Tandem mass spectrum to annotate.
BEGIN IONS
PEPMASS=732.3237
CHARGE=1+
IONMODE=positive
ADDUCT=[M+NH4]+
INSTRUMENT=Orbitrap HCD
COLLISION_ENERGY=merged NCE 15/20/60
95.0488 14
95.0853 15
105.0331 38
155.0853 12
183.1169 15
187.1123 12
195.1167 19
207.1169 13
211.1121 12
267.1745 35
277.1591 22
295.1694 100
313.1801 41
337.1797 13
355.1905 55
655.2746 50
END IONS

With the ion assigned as [M+NH4]+, the free molecule has mass 732.3237 - 18.0338 = 714.2899.
We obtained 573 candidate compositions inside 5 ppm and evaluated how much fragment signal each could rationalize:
C48H43O4P 0.0 ppm, 100%
C34H47FO15 0.0 ppm, 100%
C49H43ClO3 -0.3 ppm, 100%
C37H46O14 +1.6 ppm, 100%
Tie-break: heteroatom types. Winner C37H46O14 (+1.6 ppm, RDBE 15); runner-up C48H43O4P needs more element kinds.
Peak-by-peak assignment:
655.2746 C35H43O12+, loss of C2H7NO2
187.1123 C13H15O+, loss of C24H35NO13
155.0853 C12H11+, loss of C25H39NO14
105.0331 C7H5O+, loss of C30H45NO13; benzoyl
95.0853 C7H11+, loss of C30H39NO14
95.0488 C6H7O+, loss of C31H43NO13
Annotated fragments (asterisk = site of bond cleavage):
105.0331 *C(=O)c1ccccc1
Final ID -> CC(=O)OCC(=O)OC1C2C(OC(=O)c3ccccc3)C(C)CC2(O)C(OC(C)=O)C2(C)C3CC(C)(C)C(=O)C3CC1(OC(C)=O)C2OC(C)=O | C37H46O14
Identify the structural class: Carboxylic acids and derivatives / Hexacarboxylic acids and derivatives
Isolated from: Euphorbia paralias, Euphorbia segetalis
